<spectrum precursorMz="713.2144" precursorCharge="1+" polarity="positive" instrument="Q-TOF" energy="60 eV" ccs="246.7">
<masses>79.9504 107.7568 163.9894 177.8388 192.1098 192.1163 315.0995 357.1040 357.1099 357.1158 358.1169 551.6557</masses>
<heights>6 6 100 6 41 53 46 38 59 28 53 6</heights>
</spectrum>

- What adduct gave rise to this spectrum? [2M+H]+
- Neutral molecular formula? C18H17ClN4O2
- Structure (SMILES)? Cc1nnc(C23CCCC2CN(C(=O)c2ccc(Cl)c(C#N)c2)C3)o1
